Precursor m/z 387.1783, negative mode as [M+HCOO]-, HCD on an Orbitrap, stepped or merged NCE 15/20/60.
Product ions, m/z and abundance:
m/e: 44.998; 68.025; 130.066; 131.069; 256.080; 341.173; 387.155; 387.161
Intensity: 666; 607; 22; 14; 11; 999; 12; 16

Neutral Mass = 342.1804
Precursor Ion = C18H23N6O4-
Neutral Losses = CH2O2 (formic acid from the adduct) to 341.173
Formula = C17H22N6O2
Groups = amide, aniline nitrogen, benzene ring, piperidine
Name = 1-(4-{[2-(1H-1,2,4-triazol-1-yl)ethyl]carbamoyl}phenyl)piperidine-3-carboxamide
Smiles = NC(=O)C1CCCN(c2ccc(C(=O)NCCn3cncn3)cc2)C1
